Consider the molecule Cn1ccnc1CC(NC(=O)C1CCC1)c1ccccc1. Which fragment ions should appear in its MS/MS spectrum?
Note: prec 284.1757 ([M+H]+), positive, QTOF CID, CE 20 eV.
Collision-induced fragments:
284.176 (100), 202.134 (10), 185.108 (91), 106.066 (2), 97.077 (9)
Ion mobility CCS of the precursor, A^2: 172.2
